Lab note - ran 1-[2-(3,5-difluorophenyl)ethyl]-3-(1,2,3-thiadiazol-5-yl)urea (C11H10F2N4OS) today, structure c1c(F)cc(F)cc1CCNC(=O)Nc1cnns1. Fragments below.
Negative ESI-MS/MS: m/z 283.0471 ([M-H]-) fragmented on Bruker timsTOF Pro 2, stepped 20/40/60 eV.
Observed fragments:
mz_array <- c(70.984, 71.992, 99.998)
intensity_array <- c(36, 6, 100)
